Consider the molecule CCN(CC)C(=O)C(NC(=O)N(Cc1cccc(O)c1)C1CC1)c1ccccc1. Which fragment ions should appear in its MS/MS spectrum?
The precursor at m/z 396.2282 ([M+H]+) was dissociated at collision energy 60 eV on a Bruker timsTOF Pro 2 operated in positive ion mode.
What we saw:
peak_mz <- c(77.0388, 79.0543, 91.0544, 106.0654, 107.0494, 134.0973, 162.1284)
height <- c(10.2, 6.1, 2.0, 9.0, 100.0, 6.8, 32.9)
annotation <- c("C6H5+", "C6H7+", "C7H7+", "C7H8N+", "C7H7O+", "C9H12N+", "C11H16N+")
